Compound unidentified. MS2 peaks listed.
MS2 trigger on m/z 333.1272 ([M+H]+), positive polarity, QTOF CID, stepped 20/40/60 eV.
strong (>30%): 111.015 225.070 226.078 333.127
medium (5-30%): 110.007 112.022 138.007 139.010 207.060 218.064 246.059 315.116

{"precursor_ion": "C17H21N2O3S+", "formula": "C17H20N2O3S", "smiles": "Cc1ccc(OCc2nc(CC(=O)NC3CC(O)C3)cs2)cc1"}
